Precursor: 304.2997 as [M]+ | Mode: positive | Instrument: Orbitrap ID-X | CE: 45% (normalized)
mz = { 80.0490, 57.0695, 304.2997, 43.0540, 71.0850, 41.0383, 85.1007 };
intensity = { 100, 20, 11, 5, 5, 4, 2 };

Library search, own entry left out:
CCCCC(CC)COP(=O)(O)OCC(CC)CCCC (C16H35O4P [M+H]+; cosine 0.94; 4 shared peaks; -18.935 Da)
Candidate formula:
C21H38N+
Can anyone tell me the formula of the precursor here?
C21H38N+
Write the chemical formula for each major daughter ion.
80.0490 C5H6N+, 57.0695 C4H9+, 43.0540 C3H7+
Product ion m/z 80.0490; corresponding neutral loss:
C16H32
Class-specific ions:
57.0695 = butyl cation
Compound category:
Pyridinium derivatives
Which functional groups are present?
pyridine, long alkyl chain
Compound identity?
Cetylpyridinium
Can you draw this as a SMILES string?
CCCCCCCCCCCCCCCC[n+]1ccccc1
